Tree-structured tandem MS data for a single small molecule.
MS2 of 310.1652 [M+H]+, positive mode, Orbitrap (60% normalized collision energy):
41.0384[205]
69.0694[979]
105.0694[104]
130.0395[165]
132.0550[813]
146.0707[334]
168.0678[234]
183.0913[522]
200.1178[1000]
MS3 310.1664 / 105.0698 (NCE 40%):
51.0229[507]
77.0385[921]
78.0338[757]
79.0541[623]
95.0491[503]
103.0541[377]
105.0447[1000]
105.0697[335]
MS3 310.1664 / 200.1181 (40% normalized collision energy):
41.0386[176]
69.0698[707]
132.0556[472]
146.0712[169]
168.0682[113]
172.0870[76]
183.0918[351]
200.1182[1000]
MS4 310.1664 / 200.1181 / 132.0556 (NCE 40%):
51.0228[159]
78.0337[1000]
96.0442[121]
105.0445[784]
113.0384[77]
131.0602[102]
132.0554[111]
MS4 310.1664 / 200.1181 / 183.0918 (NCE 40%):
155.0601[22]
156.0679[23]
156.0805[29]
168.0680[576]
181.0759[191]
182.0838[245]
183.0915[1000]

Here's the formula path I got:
C17H20N5O+, minus C5H6N2O gives C12H14N3+, minus C5H8 gives C7H6N3+
C17H20N5O+, minus C5H6N2O gives C12H14N3+, minus H3N gives C12H11N2+
{"formula": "C17H19N5O", "smiles": "C1CC(COc2ccc(C)nn2)CCN1c1ncccc1C#N"}
